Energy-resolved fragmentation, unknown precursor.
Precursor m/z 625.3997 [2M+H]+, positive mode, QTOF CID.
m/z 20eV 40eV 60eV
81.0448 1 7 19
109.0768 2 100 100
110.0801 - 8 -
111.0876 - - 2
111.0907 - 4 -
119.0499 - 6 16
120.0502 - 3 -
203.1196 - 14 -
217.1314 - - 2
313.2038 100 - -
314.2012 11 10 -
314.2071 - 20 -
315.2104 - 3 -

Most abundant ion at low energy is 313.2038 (C18H25N4O+); at high energy it is 109.0768 (C6H9N2+).
Which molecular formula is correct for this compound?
C18H24N4O
Structure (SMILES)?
CCn1nccc1CN1CCN(C(=O)c2ccc(C)cc2)CC1
